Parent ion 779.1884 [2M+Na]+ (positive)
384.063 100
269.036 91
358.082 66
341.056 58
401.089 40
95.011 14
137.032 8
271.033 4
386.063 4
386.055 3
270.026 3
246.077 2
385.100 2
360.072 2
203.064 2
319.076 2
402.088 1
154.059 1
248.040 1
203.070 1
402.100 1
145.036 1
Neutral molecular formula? C16H18N4O5S
Identify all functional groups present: amide, imide, urea, benzene ring
What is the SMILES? Cc1ccc(S(=O)(=O)n2ccc(C(=O)NCCC(=O)NC(N)=O)c2)cc1
Instrument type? Bruker timsTOF Pro 2
Energy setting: 60 eV
CCS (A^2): 262.8
